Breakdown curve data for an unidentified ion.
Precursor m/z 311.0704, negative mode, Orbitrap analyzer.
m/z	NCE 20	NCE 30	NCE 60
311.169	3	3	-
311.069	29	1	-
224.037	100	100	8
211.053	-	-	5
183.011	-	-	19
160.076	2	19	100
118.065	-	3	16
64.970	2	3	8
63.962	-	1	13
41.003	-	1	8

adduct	[M-H]-
formula	C13H16N2O5S
smiles	CC(=O)N1CCc2ccc(S(=O)(=O)N(C)CC(=O)O)cc21
